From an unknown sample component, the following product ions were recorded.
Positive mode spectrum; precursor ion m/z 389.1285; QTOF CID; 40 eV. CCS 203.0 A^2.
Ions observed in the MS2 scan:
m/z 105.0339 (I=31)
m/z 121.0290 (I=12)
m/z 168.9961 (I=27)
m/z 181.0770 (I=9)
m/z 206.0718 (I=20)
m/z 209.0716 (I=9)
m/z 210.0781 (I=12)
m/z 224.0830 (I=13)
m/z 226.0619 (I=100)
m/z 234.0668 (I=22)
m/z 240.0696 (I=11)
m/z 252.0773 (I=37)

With [M+H]+ as the ion type, we get M = 389.1285 - 1.0073 = 388.1212.
Accurate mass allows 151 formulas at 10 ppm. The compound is C18H20N4O4S (+1.8 ppm, 11 rings plus double bonds).
Major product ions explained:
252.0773 C14H10N3O2+, loss of C4H11NO2S
240.0696 C11H14NO3S+, loss of C7H7N3O
234.0668 C14H8N3O+, loss of C4H13NO3S
224.0830 C13H10N3O+, loss of C5H11NO3S
206.0718 C13H8N3+, loss of C5H13NO4S
168.9961 C7H5O3S+, loss of C11H16N4O
105.0339 C7H5O+, loss of C11H16N4O3S; benzoyl
Parts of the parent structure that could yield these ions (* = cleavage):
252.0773 *c1cccc(C(=O)Nc2ccc3[nH]c(=O)[nH]c3c2)c1
240.0696 *C(=O)c1cccc(S(=O)(=O)N(CC)CC)c1
168.9961 *C(=O)c1cccc(S(*)(=O)=O)c1
105.0339 *C(=O)c1cccc(*)c1
All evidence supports C18H20N4O4S with the connectivity O=C(Nc1ccc2[nH]c(=O)[nH]c2c1)c1cccc(S(=O)(=O)N(CC)CC)c1.
